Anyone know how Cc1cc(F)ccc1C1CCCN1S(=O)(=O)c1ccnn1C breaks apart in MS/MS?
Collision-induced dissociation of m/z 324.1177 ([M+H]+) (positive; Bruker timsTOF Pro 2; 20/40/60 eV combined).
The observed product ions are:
HIGH (>30%): 324.118
MID (5-30%): 83.061 109.045 123.061 128.063 135.061 145.007 147.061 148.069 163.093 214.065
LOW (<5%): 133.045
